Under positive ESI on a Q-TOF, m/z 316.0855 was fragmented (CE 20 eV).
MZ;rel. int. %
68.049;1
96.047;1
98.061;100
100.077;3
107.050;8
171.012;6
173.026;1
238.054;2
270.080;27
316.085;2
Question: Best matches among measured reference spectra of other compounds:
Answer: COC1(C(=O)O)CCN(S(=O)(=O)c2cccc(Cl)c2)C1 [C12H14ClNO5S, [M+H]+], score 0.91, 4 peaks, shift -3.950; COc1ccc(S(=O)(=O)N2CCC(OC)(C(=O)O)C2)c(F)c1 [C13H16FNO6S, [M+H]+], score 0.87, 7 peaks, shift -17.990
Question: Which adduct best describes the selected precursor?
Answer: [M+H]+
Question: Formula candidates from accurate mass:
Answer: C13H17NO6S (+1.8 ppm), C11H19F2NO3S2 (+2.5 ppm), C14H18FNO2S2 (+6.1 ppm), C11H12ClF2N7 (-9.1 ppm); 56 CHNOPSFCl formulas within 10 ppm
Question: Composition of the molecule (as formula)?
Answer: C13H17NO6S
Question: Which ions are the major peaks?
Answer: 270.080 C12H16NO4S+, 107.050 C7H7O+, 98.061 C5H8NO+
Question: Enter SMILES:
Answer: c1ccc(OC)cc1S(=O)(=O)N1CCC(OC)(C(=O)O)C1
